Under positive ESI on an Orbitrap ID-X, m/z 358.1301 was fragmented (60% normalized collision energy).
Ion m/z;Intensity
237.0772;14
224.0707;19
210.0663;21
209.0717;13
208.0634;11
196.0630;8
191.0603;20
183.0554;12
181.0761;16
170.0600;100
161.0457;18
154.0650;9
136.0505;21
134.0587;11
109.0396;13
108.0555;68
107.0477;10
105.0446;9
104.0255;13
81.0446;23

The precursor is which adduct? [M+H]+. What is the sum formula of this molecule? C20H15N5O2. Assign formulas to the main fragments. 237.0772 C13H9N4O+; 224.0707 C14H10NO2+; 209.0717 C13H9N2O+; 191.0603 C13H7N2+; 161.0457 C7H5N4O+; 134.0587 C6H6N4+; 104.0255 C7H4O+. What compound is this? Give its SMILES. O=C(Nc1ccccc1)c1cccc(C(=O)Nc2ccc3nncn3c2)c1.
